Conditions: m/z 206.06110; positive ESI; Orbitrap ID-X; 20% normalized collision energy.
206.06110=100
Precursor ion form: [M+H]+. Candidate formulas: C11H8FNO2 (-0.4 ppm), C6H9ClFN5 (+3.8 ppm), C6H11F4NS (-4.9 ppm). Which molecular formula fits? C11H8FNO2. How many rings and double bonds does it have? 8.
